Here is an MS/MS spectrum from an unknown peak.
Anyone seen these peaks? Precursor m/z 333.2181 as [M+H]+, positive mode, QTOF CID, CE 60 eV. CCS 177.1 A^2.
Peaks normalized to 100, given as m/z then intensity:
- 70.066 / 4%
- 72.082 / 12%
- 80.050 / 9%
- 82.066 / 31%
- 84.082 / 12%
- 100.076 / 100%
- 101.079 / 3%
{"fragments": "100.076 C5H10NO+; 84.082 C5H10N+; 82.066 C5H8N+", "diagnostic_ions": "84.082 = tetrahydropyridinium (piperidine type)", "formula": "C19H28N2O3", "groups": "amide; secondary amine; benzene ring; piperidine; morpholine", "smiles": "Cc1ccc(C)c(OC2CCN(C(=O)C3NCCOC3C)CC2)c1"}
